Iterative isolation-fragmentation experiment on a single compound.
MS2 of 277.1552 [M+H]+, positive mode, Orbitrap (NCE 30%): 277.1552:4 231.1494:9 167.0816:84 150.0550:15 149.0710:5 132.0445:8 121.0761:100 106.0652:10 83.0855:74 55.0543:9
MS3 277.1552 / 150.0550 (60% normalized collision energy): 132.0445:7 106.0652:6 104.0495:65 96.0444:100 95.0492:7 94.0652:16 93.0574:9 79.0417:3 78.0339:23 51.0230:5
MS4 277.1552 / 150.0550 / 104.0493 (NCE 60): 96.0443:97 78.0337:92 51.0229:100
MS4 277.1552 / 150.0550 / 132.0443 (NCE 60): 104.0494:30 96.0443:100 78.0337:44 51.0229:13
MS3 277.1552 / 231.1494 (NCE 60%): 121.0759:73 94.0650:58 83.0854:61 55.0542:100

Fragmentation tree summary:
C15H21N2O3+, minus C7H13NO gives C8H8NO2+, minus CH2O2 gives C7H6N+
C15H21N2O3+, minus C7H13NO gives C8H8NO2+, minus H2O gives C8H6NO+
C15H21N2O3+, minus CH2O2 gives C14H19N2O+
- Which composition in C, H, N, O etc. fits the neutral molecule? C15H20N2O3
- Give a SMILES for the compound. O=C(NC(Cc1ccccn1)C(=O)O)C1CCCCC1
